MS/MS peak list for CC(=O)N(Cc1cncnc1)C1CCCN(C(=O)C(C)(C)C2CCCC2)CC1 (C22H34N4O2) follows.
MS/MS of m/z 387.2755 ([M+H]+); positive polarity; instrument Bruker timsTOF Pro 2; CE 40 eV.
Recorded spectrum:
strong, above 30% of base peak: 69.070	111.117. medium, 5-30%: 98.097	249.171. weak, below 5%: 231.161.
CCS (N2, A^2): 196.6
